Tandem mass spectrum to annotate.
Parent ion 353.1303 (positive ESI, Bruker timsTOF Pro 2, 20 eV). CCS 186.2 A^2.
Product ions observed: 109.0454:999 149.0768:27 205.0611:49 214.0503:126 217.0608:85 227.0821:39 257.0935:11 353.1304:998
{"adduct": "[M+H]+", "formula": "C20H17FN2O3", "smiles": "C=CCN1C(=O)c2ccc(C(=O)N(C)Cc3ccccc3F)cc2C1=O"}
